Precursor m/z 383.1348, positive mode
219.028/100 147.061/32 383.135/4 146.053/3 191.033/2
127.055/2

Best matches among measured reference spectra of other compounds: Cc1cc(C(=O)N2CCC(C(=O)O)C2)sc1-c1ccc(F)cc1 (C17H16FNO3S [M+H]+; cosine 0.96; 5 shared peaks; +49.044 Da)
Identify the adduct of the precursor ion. [M+H]+
Molecule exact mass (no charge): 382.1264
What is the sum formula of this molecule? C20H19FN4OS
How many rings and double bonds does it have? 13
SMILES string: c1(C(=O)N2CCN(c3cnccn3)CC2)cc(C)c(-c2ccc(F)cc2)s1
Which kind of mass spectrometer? Bruker timsTOF Pro 2
Energy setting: stepped 20/40/60 eV
Collision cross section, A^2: 192.2
